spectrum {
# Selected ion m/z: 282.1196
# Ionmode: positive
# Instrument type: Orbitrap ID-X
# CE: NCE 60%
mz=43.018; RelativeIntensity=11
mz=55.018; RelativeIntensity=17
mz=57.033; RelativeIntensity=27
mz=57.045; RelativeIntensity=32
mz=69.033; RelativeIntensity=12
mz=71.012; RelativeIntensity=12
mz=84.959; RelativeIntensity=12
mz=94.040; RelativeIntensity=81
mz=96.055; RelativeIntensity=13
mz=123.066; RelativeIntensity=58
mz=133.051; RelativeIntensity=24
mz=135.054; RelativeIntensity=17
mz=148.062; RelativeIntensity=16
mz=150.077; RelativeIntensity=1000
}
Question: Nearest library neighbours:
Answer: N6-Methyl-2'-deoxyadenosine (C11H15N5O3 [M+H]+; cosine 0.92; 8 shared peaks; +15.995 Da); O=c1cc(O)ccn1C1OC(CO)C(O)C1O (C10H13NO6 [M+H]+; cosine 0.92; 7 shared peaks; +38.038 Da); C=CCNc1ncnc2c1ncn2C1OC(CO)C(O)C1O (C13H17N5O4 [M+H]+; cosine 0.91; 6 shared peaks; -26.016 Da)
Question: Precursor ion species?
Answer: [M+H]+
Question: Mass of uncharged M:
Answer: 281.1124
Question: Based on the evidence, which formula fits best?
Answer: C11H15N5O4
Question: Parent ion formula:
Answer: C11H16N5O4+
Question: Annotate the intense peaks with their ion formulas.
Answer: 150.077 C6H8N5+
Question: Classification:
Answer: Nucleosides, nucleotides, and analogues > Purine nucleosides
Question: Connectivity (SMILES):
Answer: CNc1ncnc2c1ncn2C1OC(CO)C(O)C1O
Question: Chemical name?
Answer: N6-Methyladenosine
